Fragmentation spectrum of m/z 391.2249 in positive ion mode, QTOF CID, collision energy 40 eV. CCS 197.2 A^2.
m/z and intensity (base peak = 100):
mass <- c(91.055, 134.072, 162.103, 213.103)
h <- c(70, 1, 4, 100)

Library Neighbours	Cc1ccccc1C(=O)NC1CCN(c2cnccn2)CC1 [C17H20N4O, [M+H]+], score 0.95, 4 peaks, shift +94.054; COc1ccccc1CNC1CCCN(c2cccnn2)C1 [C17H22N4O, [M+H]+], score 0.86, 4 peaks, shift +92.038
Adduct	[M+H]+
Candidate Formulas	C22H26N6O (+2.1 ppm), C18H32ClFN4O2 (-5.5 ppm), C19H32F2N2O2S (+6.1 ppm), C11H28F2N8O5 (+6.5 ppm); 60 CHNOPSFCl formulas within 10 ppm
Formula	C22H26N6O
Fragments	213.103 C13H13N2O+; 162.103 C9H12N3+; 91.055 C7H7+
Diagnostic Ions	91.055 = benzyl/tropylium
Groups	amide, benzene ring, piperidine, pyrazole, pyrimidine
Smiles	CCc1c(C(=O)NC2CCCN(c3ncccn3)C2)cnn1Cc1ccccc1
